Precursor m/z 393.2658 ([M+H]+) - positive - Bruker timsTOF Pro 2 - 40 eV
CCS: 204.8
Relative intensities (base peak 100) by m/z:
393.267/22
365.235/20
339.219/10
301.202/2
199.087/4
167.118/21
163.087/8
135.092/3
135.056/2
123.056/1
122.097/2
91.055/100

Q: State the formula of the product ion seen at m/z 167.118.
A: C9H15N2O+
Q: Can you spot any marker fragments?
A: 91.055 = benzyl/tropylium
Q: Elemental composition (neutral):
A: C24H32N4O
Q: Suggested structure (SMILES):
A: c1nn(C)c(C(=O)N2CCC3(CCN(Cc4ccccc4)CC3)C2)c1C1CCC1
Q: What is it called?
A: 8-benzyl-2-(4-cyclobutyl-1-methyl-1H-pyrazole-5-carbonyl)-2,8-diazaspiro[4.5]decane
